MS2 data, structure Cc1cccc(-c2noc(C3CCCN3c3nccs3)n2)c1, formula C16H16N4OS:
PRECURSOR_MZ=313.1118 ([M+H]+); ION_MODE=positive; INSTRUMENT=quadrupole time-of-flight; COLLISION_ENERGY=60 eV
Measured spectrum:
Mz: [68.0502, 81.0452, 83.9908, 86.0065, 98.0064, 100.0221, 101.0171, 111.0015, 112.0219, 113.0248, 119.0607, 124.0219, 125.0177, 126.0376, 136.0219, 137.0181, 138.0250, 151.0329, 153.0484]
I: [27, 28, 81, 152, 77, 20, 54, 508, 33, 67, 42, 91, 115, 204, 103, 75, 233, 52, 999]
ann: ["C4H6N+", "C4H5N2+", "C3H2NS+", "C3H4NS+", "C4H4NS+", null, "C3H5N2S+", "C4H3N2S+", "C5H6NS+", null, "C7H7N2+", "C6H6NS+", "C5H5N2S+", "C6H8NS+", "C7H6NS+", "C6H5N2S+", "C6H6N2S+", "C7H7N2S+", "C7H9N2S+"]
CCS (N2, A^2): 173.9
